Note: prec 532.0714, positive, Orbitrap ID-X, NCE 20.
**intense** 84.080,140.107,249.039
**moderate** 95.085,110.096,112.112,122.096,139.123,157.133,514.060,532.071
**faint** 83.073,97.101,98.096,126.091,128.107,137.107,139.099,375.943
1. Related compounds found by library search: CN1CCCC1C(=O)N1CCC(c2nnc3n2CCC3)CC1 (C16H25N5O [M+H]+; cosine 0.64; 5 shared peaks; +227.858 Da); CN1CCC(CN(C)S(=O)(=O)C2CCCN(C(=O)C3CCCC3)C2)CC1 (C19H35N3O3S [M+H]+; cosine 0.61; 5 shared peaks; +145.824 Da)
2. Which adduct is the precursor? [M+H]+
3. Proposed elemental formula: C21H21F3IN3O2
4. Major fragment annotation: 249.039 C13H6F3NO+, 140.107 C8H14NO+, 122.096 C8H12N+, 112.112 C7H14N+, 84.080 C5H10N+
5. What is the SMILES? O=C(c1ccc(F)c(F)c1Nc1ccc(I)cc1F)N1CC(O)(C2CCCCN2)C1
6. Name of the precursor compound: Cobimetinib
